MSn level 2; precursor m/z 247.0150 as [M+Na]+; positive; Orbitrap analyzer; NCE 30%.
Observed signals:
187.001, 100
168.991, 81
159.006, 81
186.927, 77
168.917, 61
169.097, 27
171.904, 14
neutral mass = 224.0256
precursor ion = C9H8N2NaO3S+
formula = C9H8N2O3S
rdbe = 7
groups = carboxylic acid; thiazole; pyrimidine
smiles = Cc1sc2ncc(C(=O)O)c(=O)n2c1C
